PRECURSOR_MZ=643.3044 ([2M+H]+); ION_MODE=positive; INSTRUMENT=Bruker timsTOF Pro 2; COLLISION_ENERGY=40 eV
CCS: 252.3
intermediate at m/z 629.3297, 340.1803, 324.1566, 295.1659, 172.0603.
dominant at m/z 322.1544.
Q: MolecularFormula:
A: C19H19N3O2
